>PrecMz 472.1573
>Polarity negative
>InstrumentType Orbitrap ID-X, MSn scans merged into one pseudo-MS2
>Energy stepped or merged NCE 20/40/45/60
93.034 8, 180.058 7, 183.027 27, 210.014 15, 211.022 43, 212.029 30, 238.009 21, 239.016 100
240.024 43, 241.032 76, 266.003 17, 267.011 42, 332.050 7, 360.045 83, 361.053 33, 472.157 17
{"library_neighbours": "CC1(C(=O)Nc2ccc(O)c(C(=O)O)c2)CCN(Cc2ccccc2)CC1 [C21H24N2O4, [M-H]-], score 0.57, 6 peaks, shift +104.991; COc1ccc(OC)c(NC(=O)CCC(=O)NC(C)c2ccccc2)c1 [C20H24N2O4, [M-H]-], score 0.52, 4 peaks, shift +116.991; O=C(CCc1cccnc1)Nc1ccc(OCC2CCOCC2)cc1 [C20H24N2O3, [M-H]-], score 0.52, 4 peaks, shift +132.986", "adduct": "[M-H]-", "neutral_mass": "473.1661", "candidate_formulas": "C26H26F3NO2S (+2.0 ppm), C17H30Cl2F5N3O2 (+2.2 ppm), C28H27NO4S (-3.2 ppm); 128 CHNOPSFCl formulas within 5 ppm", "formula": "C28H27NO4S", "fragments": "267.011 C15H7O3S-, 241.032 C14H9O2S-, 240.024 C14H8O2S-, 239.016 C14H7O2S-, 211.022 C13H7OS-", "smiles": "O=C(c1ccc(OCCN2CCCCC2)cc1)c1c(-c2ccc(O)cc2)sc2cc(O)ccc12", "name": "raloxifene"}
